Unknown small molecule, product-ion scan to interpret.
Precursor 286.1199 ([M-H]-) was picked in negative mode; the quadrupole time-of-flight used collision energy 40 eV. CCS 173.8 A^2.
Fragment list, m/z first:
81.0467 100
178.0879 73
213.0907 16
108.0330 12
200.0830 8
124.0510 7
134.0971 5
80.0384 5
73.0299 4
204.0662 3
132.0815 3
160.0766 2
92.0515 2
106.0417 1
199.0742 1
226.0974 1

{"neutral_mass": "287.1270", "precursor_ion": "C15H16N3O3-", "fragments": "178.0879 C10H12NO2-, 108.0330 C5H4N2O-, 81.0467 C4H5N2-", "formula": "C15H17N3O3", "rdbe": "9", "groups": "carboxylic acid; amide; benzene ring; imidazole", "smiles": "Cc1nc(C(=O)Nc2ccc(CC(C)C(=O)O)cc2)c[nH]1"}
